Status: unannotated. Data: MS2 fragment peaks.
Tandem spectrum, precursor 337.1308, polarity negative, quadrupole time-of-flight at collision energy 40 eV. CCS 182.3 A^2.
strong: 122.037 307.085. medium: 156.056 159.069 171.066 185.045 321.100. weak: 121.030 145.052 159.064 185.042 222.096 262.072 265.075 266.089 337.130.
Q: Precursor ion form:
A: [M-H]-
Q: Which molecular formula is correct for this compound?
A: C18H18N4O3
Q: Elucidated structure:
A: COc1cc(OC)cc(C(=O)Nc2ccccc2-c2nncn2C)c1
